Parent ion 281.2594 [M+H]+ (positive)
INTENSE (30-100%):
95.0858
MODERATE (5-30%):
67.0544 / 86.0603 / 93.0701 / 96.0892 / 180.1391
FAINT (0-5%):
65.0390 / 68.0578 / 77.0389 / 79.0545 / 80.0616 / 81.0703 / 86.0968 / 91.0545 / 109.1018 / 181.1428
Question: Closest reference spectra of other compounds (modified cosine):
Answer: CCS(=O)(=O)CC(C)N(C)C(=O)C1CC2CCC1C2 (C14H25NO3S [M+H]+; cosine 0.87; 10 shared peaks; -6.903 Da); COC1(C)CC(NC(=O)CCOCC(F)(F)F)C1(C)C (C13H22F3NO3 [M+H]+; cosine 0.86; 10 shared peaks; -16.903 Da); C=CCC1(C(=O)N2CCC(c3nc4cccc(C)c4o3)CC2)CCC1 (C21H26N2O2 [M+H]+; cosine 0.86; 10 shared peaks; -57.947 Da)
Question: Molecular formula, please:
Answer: C17H32N2O
Question: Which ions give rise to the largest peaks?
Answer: 180.1391 C11H18NO+, 95.0858 C7H11+, 93.0701 C7H9+, 86.0603 C4H8NO+, 67.0544 C5H7+
Question: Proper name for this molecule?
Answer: 2-{bicyclo[2.2.1]heptan-2-yl}-N-{2-[bis(propan-2-yl)amino]ethyl}acetamide
Question: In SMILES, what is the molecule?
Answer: CC(C)N(CCNC(=O)CC1CC2CCC1C2)C(C)C
Question: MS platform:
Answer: Bruker timsTOF Pro 2
Question: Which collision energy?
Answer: 60 eV
Question: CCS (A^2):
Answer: 172.6
